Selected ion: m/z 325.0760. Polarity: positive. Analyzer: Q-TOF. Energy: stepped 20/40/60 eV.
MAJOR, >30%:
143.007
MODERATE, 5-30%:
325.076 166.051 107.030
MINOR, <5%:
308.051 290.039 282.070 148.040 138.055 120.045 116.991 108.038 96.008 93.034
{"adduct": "[M+H]+", "neutral_mass": "324.0677", "candidate_formulas": "C10H18Cl2N6S (-1.1 ppm), C15H14ClFN2O3 (+3.2 ppm), C10H12ClF3N6O (-8.0 ppm); 94 CHNOPSFCl formulas within 10 ppm", "formula": "C15H14ClFN2O3", "groups": "amide, benzene ring, aryl fluoride, aryl chloride", "smiles": "c1cc(CNC(=O)c2ncoc2C2CCCO2)cc(Cl)c1F"}
